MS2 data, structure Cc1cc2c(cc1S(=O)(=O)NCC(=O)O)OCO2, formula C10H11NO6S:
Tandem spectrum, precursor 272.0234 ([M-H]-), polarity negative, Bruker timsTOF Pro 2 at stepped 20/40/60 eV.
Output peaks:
105.035:30 [C7H5O-],135.046:32 [C8H7O2-],199.008:100 [C8H7O4S-],214.019:15 [C8H8NO4S-],272.024:40 [C10H10NO6S-]
